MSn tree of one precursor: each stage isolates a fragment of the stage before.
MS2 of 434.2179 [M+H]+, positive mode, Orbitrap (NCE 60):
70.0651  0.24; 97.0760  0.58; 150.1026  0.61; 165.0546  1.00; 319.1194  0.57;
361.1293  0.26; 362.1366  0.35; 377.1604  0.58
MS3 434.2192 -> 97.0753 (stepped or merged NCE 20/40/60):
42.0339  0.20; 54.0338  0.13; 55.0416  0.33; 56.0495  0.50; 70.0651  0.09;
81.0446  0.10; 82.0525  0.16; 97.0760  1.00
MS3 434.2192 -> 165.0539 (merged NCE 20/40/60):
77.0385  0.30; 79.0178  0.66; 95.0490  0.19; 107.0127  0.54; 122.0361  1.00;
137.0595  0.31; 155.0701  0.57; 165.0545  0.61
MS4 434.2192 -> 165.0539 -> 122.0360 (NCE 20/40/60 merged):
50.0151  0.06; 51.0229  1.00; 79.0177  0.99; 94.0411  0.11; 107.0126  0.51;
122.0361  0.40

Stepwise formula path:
C24H28N5O3+ -(C19H19N3O3)-> C5H9N2+
C24H28N5O3+ -(C15H19N5)-> C9H9O3+ -(C2H3O)-> C7H6O2+
Formula	C24H27N5O3
Smiles	COc1cc(OC)cc(C(=O)Nc2ccc(-c3ccc(N4CCN(C)CC4)nn3)cc2)c1
